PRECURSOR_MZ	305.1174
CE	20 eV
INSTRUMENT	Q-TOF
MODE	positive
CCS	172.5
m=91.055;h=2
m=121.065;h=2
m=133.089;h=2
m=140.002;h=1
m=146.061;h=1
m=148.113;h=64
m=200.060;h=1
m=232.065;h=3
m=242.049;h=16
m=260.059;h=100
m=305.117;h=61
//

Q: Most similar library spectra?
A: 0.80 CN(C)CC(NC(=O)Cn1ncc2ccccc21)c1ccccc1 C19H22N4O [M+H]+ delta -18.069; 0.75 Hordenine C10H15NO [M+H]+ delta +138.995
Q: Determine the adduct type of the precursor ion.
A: [M+H]+
Q: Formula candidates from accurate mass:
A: C18H18F2S (+1.3 ppm), C7H15F3N6O4 (-1.9 ppm), C15H17ClN4O (+3.4 ppm); 51 CHNOPSFCl formulas within 10 ppm
Q: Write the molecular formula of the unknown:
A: C15H17ClN4O
Q: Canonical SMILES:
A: CN(C)CC(NC(=O)c1ncncc1Cl)c1ccccc1
